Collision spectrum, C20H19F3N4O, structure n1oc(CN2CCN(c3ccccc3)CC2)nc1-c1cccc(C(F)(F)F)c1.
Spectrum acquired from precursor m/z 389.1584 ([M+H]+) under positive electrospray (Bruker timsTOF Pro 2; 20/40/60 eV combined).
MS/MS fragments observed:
70.065 , 15 "C4H8N+"; 77.039 , 3 "C6H5+"; 104.050 , 13 "C7H6N+"; 132.081 , 32; 160.100 , 13; 175.124 , 100; 389.159 , 20 "C20H20F3N4O+"
